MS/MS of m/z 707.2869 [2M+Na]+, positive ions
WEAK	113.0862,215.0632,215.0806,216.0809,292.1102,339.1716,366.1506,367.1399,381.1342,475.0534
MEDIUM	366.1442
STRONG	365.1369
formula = C18H19FN4O2
rdbe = 11
groups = amide; nitrile; benzene ring; pyrimidine; aryl fluoride
smiles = Cc1nc(C(C)(C)C)[nH]c(=O)c1C(=O)NCc1ccc(C#N)cc1F
name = 2-tert-butyl-N-[(4-cyano-2-fluorophenyl)methyl]-4-methyl-6-oxo-1,6-dihydropyrimidine-5-carboxamide
instrument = Bruker timsTOF Pro 2
collision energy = 20/40/60 eV combined
ccs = 264.9
